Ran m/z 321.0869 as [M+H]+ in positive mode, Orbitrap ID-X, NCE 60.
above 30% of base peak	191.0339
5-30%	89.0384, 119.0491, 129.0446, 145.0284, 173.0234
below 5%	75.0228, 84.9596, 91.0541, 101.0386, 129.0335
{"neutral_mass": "320.0797", "precursor_ion": "C18H13N2O4+", "fragments": "145.0284 C9H5O2+, 129.0446 C8H5N2+, 119.0491 C8H7O+, 91.0541 C7H7+, 89.0384 C7H5+", "formula": "C18H12N2O4", "rdbe": "14", "groups": "methoxy; benzene ring", "smiles": "COc1ccc(-c2noc(-c3cc4ccccc4oc3=O)n2)cc1"}
